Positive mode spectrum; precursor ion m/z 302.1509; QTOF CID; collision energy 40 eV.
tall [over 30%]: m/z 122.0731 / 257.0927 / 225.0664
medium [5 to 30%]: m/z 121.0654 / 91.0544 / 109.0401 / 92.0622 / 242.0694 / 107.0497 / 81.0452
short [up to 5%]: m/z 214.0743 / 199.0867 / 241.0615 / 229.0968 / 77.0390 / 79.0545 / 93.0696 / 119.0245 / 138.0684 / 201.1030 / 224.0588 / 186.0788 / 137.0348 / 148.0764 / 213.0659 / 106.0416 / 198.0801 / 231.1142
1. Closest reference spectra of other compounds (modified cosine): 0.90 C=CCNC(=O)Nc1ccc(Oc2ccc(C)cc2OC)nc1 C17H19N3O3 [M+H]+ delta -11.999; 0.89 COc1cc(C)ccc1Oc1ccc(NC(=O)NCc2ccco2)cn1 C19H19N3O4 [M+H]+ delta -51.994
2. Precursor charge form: [M+H]+
3. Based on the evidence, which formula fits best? C16H19N3O3
4. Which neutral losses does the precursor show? C2H7N (dimethylamine or ethylamine) to 257.0927
5. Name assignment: 3-ethyl-1-[6-(2-methoxy-4-methylphenoxy)pyridin-3-yl]urea
6. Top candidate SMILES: c1(NC(=O)NCC)ccc(Oc2ccc(C)cc2OC)nc1
